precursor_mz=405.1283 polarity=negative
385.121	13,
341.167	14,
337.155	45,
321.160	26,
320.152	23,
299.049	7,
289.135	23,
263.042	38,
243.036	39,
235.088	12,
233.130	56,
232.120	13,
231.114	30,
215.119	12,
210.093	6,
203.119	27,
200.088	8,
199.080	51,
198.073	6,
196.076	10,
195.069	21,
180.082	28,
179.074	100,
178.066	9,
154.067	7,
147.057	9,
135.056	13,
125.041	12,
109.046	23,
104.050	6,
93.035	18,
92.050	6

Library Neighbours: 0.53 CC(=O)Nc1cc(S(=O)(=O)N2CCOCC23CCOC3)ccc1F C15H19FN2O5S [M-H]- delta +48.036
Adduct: [M-H]-
Formula: C20H23FN2O4S
Fragments: 263.042 C13H10FNO2S-; 233.130 C13H17N2O2-; 231.114 C13H15N2O2-
Smiles: Cc1ccc(S(=O)(=O)Nc2ccc(C(=O)N3CCC(CO)CC3)cc2)c(F)c1
Instrument: Bruker timsTOF Pro 2
Collision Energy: 60 eV
Ccs: 204.3
